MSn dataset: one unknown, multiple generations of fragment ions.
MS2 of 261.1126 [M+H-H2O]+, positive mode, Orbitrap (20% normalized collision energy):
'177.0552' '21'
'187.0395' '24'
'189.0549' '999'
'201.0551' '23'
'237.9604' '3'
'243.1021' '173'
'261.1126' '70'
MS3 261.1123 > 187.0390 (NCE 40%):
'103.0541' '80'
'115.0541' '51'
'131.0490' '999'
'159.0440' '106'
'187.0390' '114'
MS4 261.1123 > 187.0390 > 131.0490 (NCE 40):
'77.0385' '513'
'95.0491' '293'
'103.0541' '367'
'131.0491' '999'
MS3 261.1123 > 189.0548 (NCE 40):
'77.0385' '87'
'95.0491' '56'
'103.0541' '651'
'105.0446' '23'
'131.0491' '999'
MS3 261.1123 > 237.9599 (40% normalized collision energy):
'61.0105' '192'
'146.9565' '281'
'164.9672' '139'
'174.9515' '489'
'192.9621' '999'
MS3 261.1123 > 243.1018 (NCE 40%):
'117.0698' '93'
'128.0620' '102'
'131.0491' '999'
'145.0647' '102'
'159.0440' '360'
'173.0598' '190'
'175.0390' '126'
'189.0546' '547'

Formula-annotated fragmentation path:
C15H17O4+ -(C4H10O)-> C11H7O3+ -(C2O2)-> C9H7O+
C15H17O4+ -(C4H8O)-> C11H9O3+
C15H17O4+ -(H2O)-> C15H15O3+
What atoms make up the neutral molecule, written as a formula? C15H18O5
Can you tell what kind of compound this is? Phenylpropanoids and polyketides / Coumarins and derivatives
Proposed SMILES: COc1ccc2ccc(=O)oc2c1CC(O)C(C)(C)O
Library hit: Meranzin
source_family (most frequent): Rutaceae
